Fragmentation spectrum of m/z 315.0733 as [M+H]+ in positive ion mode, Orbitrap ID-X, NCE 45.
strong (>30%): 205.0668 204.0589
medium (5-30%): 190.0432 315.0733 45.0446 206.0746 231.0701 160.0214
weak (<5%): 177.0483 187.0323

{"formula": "C15H14N4S2", "groups": "thiophene, pyrimidine", "smiles": "c1(C=NNc2ncnc3sc4c(c23)CCCC4)cccs1"}
